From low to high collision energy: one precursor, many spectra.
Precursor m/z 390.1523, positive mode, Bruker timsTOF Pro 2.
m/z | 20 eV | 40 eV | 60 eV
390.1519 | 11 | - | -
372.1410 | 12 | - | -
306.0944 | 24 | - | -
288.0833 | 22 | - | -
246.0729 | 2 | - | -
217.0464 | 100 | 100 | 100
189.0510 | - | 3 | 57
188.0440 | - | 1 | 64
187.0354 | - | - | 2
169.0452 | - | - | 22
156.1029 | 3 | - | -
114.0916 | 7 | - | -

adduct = [M+H]+
fragments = 372.1410 C21H20F2NO3+; 306.0944 C16H14F2NO3+; 288.0833 C16H12F2NO2+; 217.0464 C13H7F2O+; 189.0510 C12H7F2+; 188.0440 C12H6F2+; 169.0452 C12H6F+
formula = C21H21F2NO4
smiles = c1(C(=O)N(CCC(=O)O)C2CCOCC2)ccc(-c2ccc(F)cc2)cc1F
name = 3-(1-{3,4'-difluoro-[1,1'-biphenyl]-4-yl}-N-(oxan-4-yl)formamido)propanoic acid
